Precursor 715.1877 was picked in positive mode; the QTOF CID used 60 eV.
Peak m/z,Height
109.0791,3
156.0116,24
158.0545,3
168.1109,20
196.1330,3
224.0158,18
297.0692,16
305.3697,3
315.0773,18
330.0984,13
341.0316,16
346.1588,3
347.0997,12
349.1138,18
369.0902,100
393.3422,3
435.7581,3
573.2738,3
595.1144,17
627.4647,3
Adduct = [2M+Na]+
Formula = C17H18N2O4S
Smiles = COCc1nc(C(=O)N2CC(C(=O)O)C(c3ccccc3)C2)cs1
Name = rac-(3R,4R)-1-[2-(methoxymethyl)-1,3-thiazole-4-carbonyl]-4-phenylpyrrolidine-3-carboxylic acid
